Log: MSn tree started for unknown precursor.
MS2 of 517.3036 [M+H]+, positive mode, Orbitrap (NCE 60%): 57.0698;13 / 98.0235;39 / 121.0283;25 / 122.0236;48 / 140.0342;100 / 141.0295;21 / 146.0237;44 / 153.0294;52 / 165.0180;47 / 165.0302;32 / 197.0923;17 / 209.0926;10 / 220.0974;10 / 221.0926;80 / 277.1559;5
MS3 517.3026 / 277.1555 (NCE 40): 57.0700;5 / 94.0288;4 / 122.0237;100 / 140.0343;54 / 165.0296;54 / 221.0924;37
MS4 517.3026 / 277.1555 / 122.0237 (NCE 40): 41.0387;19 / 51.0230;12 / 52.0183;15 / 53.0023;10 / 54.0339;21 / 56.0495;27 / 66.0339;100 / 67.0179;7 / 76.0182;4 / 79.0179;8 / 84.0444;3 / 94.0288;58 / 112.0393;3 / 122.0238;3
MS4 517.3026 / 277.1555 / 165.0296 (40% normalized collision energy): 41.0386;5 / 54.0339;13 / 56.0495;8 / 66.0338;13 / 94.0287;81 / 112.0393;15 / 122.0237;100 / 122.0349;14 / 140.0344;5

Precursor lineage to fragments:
C27H41N4O6+, minus C12H20N2O3 gives C15H21N2O3+, minus C9H17NO gives C6H4NO2+
1. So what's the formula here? C27H40N4O6
2. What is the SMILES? C1(=CC=CC2C(=O)N(CCCC)C(=O)N(CCCC)C2=O)C(=O)N(CCCC)C(=O)N(CCCC)C1=O
3. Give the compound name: DiBAC4(3)
